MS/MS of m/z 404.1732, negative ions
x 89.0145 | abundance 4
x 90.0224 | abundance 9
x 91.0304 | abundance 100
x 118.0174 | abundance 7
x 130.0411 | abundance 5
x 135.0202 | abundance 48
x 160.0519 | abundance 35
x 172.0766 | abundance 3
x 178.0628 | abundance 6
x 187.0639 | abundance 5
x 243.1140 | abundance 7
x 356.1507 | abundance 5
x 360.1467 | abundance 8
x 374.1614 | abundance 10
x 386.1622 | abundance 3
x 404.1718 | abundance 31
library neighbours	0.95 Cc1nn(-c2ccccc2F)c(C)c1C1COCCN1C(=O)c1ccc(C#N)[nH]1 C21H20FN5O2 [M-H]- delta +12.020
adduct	[M-H]-
candidate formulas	C21H31Cl2F2N (+0.8 ppm), C22H23N5O3 (+1.0 ppm), C16H29Cl2N7O (-1.4 ppm), C12H29FN5O7P (+4.0 ppm), C17H21F2N9O (-8.0 ppm); 105 CHNOPSFCl formulas within 10 ppm
formula	C22H23N5O3
neutral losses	CH2O (formaldehyde) to 374.1614
smiles	COc1cccc(-n2nc(C)c(C3COCCN3C(=O)c3ccc(C#N)[nH]3)c2C)c1
instrument	Bruker timsTOF Pro 2
collision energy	40 eV
ccs	202.6
